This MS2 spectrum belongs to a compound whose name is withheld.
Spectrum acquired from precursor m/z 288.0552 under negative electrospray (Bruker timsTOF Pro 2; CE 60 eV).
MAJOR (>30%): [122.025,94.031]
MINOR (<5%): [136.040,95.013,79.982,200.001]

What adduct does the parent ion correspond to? [M-H]-. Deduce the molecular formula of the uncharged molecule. C11H15NO6S. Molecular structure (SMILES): COc1ccc(S(=O)(=O)NCCC(=O)O)cc1OC. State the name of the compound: 3-(3,4-dimethoxybenzenesulfonamido)propanoic acid.
